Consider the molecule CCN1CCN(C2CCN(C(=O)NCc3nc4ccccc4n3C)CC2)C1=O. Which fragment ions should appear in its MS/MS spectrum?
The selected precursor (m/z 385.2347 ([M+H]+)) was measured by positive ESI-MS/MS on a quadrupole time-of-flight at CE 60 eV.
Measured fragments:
30-100% at m/z 145.077 [C9H9N2+].
5-30% at m/z 84.081 [C5H10N+], 188.083 [C10H10N3O+].
0-5% at m/z 115.087 [C5H11N2O+], 153.103 [C8H13N2O+].
CCS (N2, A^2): 188.0
